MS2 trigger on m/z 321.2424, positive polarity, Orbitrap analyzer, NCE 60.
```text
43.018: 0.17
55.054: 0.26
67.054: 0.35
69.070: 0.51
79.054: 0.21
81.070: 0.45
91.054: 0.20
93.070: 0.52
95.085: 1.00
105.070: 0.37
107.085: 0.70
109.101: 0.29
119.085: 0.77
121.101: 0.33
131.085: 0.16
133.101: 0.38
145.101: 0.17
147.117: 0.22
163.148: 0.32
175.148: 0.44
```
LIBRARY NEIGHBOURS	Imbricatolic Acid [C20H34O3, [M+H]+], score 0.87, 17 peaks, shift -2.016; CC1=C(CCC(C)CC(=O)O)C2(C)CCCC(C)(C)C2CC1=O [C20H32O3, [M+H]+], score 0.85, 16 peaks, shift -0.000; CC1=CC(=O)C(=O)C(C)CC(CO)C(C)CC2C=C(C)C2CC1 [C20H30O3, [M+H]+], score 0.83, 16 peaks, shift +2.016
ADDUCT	[M+H]+
NEUTRAL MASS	320.2351
CANDIDATE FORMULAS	C20H32O3 (-0.1 ppm), C18H34F2S (+0.6 ppm), C14H33N4O2P (+3.2 ppm), C13H29FN6O2 (+4.8 ppm); 7 CHNOPSFCl formulas within 5 ppm
FORMULA	C20H32O3
DIAGNOSTIC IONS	69.070 = prenyl cation
SMILES	CC1(CC(=O)O)CCC2(O1)C(C)=CCC1C(C)(C)CCCC12C
NAME	Grindelic acid
MAIN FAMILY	Asteraceae
